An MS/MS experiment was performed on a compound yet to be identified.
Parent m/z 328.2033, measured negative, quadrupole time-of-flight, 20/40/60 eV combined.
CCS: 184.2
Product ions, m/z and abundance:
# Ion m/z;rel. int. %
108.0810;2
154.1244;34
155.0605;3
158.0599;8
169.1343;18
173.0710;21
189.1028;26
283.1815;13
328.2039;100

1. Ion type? [M-H]-
2. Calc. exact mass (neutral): 329.2103
3. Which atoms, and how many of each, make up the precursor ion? C19H26N3O2-
4. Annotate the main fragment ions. 189.1028 C11H13N2O-; 173.0710 C10H9N2O-; 154.1244 C9H16NO-
5. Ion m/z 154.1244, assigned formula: C9H16NO-
6. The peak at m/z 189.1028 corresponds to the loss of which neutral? C8H13NO
7. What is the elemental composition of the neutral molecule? C19H27N3O2
8. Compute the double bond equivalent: 8
9. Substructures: amide; tertiary amine; benzene ring
10. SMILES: NC(=O)C1Cc2ccccc2CN1CC(=O)NCC1CCCCC1
